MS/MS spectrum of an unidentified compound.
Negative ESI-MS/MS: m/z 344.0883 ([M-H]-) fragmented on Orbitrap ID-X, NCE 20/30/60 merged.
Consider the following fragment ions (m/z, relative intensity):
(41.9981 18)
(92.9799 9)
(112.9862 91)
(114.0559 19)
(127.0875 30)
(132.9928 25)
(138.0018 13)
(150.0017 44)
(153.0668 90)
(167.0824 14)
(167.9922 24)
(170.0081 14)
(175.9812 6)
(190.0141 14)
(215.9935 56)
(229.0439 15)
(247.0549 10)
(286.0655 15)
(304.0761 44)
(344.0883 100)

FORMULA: C14H17F2N3O3S
SMILES: c1(C(F)F)sccc1C(=O)NCC(=O)N1CCCC1C(=O)NC
